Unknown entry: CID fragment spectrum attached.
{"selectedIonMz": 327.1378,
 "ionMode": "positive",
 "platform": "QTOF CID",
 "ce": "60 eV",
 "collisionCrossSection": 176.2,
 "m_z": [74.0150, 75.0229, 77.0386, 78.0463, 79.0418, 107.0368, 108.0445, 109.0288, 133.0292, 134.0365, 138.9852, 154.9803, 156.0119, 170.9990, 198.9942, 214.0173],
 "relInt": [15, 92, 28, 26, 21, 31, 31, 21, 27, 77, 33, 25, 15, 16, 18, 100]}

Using [M+H]+, the arithmetic 327.1378 - 1.0073 gives 326.1305 Da for M.
Q: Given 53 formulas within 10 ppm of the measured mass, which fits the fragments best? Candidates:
C13H16F2N6O2 +0.7 ppm, 84%
C14H20FN4O2P -0.8 ppm, 77%
C15H20ClFN4O -1.4 ppm, 71%
C15H22N2O4S +1.5 ppm, 100%
C9H23N6O3PS +4.7 ppm, 71%
Since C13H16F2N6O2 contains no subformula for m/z 138.9852, and C15H22N2O4S yields C6H3O2S+, the latter is preferred.
Since C15H22N2O4S explains more fragment intensity than any rival, it was chosen (+1.5 ppm, RDBE 6).
Interpretation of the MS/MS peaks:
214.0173 C8H8NO4S+, loss of C7H15N
138.9852 C6H3O2S+, loss of C9H20N2O2
134.0365 C8H6O2+, loss of C7H17N2O2S
133.0292 C8H5O2+, loss of C7H18N2O2S
78.0463 C6H6+, loss of C9H17N2O4S
77.0386 C6H5+, loss of C9H18N2O4S; phenyl
75.0229 C6H3+, loss of C9H20N2O4S
Fragment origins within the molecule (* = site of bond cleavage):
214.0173 *C(=O)c1cc(S(N)(=O)=O)ccc1OC
134.0365 *C(=O)c1cc(*)ccc1OC
133.0292 *C(=O)c1cc(*)ccc1OC
These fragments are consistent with 3-(3,5-dimethylpiperidine-1-carbonyl)-4-methoxybenzene-1-sulfonamide, C15H22N2O4S (COc1ccc(S(N)(=O)=O)cc1C(=O)N1CC(C)CC(C)C1).
